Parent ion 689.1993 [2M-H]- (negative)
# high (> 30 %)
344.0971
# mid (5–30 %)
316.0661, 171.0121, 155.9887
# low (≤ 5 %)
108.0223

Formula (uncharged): C18H19NO4S
Annotated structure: O=C(CS(=O)(=O)c1ccc(O)cc1)NC1(c2ccccc2)CCC1
Instrument: Bruker timsTOF Pro 2
CE: stepped 20/40/60 eV
CCS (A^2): 253.1
